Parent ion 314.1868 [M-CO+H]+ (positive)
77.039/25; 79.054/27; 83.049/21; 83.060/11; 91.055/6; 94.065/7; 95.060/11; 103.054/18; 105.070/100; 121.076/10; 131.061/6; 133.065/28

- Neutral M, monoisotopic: 341.1739
- Formula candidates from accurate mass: C19H23N3O3 (+1.5 ppm), C9H21F2N9O3 (+2.6 ppm), C7H20F5N9O (+9.8 ppm); 43 CHNOPSFCl formulas within 10 ppm
- Top-ranked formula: C19H23N3O3
- Putative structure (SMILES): COc1ccc2c(c1)CCN(C(=O)c1c[nH]nc1C1CCOC1)CC2
- Instrument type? Bruker timsTOF Pro 2
- CE: 60 eV
- Collision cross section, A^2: 184.9
